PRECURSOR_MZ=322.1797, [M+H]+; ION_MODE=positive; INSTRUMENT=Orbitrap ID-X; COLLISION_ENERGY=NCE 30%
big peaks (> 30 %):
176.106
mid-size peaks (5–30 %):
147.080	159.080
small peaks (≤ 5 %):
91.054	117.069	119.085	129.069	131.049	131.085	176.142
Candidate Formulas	C11H21F2N7O2 (-0.2 ppm), C21H23NO2 (-1.4 ppm), C14H20FN7O (+3.4 ppm), C8H22F3N7O3 (-3.7 ppm), C18H24FNO3 (-5.0 ppm); 15 CHNOPSFCl formulas within 5 ppm
Formula	C21H23NO2
Diagnostic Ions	91.054 = benzyl/tropylium
Name	N-(3-(benzofuran-2-yl)propyl)-4-phenylbutanamide
Smiles	O=C(CCCc1ccccc1)NCCCc1cc2ccccc2o1
